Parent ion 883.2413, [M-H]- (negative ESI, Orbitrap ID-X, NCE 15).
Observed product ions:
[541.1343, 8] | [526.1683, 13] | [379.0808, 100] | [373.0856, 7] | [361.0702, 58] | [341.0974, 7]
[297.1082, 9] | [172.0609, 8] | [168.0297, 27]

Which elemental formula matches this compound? C41H44N2O20. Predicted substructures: ketone, phenol, alcohol, methoxy, nitro, carbamate, glycoside. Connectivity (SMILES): COc1cccc2c1C(=O)c1c(O)c3c(c(O)c1C2=O)CC(O)(C(C)=O)CC3OC1CC(NC(=O)OCc2ccc(OC3OC(CO)C(O)C(O)C3O)c([N+](=O)[O-])c2)C(O)C(C)O1. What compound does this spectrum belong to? Daun02.
